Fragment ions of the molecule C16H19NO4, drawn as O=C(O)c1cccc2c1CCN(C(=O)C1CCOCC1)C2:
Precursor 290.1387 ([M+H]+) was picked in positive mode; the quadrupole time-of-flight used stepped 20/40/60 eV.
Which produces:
|| Peak m/z || Int. [%] ||
|| 91.055 || 9 ||
|| 115.055 || 31 ||
|| 117.071 || 30 ||
|| 160.077 || 10 ||
|| 178.087 || 43 ||
|| 272.129 || 12 ||
|| 290.140 || 100 ||
CCS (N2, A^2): 167.3
